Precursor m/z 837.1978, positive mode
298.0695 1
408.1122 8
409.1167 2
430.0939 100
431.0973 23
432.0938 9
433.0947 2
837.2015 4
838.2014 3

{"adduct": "[2M+Na]+", "formula": "C19H21NO7S", "precursor_ion": "C38H42N2NaO14S2+", "instrument": "Bruker timsTOF Pro 2", "collision_energy": "20 eV", "ccs": "275.7"}
